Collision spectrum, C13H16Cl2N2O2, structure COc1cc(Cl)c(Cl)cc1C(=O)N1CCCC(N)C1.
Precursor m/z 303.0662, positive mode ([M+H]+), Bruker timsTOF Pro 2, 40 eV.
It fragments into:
111.0001 3 C6H4Cl+
144.9614 4 C6H3Cl2+
159.9483 10 C6H2Cl2O+
187.9438 6 C7H2Cl2O2+
202.9669 100 C8H5Cl2O2+
